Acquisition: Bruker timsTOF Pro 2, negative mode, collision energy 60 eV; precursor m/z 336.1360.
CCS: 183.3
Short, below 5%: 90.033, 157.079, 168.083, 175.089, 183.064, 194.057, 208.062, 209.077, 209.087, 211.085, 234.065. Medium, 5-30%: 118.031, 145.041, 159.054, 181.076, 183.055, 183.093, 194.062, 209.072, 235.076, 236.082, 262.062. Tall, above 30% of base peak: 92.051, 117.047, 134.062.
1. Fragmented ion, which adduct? [M-H]-
2. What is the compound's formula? C19H19N3O3
3. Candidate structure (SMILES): CC(=O)Nc1cccc(C(=O)Nc2ccccc2C(=O)NC2CC2)c1
